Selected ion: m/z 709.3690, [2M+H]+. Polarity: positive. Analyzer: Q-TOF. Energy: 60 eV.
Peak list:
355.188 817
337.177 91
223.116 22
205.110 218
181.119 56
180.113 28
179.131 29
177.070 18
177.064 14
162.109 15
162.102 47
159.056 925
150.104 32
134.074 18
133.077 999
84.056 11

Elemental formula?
C18H22N6O2
Assign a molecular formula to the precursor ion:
C36H45N12O4+
Output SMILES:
Cc1ccc2ncc(C(=O)NCC3CC(c4nncn4C)CC3O)n2c1
